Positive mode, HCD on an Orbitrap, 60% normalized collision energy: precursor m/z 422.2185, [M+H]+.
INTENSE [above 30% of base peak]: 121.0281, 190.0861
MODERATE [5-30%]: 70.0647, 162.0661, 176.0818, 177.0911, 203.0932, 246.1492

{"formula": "C23H27N5O3", "rdbe": "13", "groups": "amide; aniline nitrogen; benzene ring; pyridine; piperazine", "smiles": "CCCCOc1ccc(C(=O)N2CCN(c3nc4ccncc4n(C)c3=O)CC2)cc1", "name": "2-[4-(4-BUTOXYBENZOYL)PIPERAZIN-1-YL]-4-METHYL-3H,4H-PYRIDO[3,4-B]PYRAZIN-3-ONE"}
